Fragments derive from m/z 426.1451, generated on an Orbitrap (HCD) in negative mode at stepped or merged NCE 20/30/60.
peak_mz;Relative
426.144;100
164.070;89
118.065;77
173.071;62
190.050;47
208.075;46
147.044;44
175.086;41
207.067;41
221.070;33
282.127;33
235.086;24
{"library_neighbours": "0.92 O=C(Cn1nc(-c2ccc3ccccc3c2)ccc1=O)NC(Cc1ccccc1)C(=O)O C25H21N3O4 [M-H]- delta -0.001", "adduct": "[M-H]-", "neutral_mass": "427.1532", "formula": "C25H21N3O4", "smiles": "O=C(Cn1nc(-c2cccc3ccccc23)ccc1=O)NC(Cc1ccccc1)C(=O)O"}
